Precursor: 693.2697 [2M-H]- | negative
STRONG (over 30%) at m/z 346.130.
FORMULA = C19H17N5O2
FRAGMENTS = 346.130 C19H16N5O2-
INSTRUMENT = Bruker timsTOF Pro 2
COLLISION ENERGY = 40 eV
CCS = 262.9
